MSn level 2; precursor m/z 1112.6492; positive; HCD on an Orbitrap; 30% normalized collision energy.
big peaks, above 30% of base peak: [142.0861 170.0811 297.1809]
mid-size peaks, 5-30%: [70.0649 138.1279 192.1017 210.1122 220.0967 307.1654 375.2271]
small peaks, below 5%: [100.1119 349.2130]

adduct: [M+H]+
formula: C57H89N7O15
smiles: CCC(C)C1NC(=O)C(NC(=O)C(CC(C)C)N(C)C(=O)C2CCCN2C(=O)C(C)O)C(C)OC(=O)C(Cc2ccc(OC)cc2)N(C)C(=O)C2CCCN2C(=O)C(CC(C)C)NC(=O)C(C)C(=O)C(C(C)C)OC(=O)CC1O
name: Didemnin B
reported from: Trididemnum solidum, Trididemnum cyanophorum
